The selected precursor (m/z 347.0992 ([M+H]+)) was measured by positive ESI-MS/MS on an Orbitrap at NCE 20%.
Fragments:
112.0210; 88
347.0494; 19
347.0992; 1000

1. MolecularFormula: C16H18N4OS2
2. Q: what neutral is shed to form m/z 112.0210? C11H13N3OS
3. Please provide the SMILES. Cc1nc(CN2CCC(c3nnc(-c4ccsc4)o3)CC2)cs1
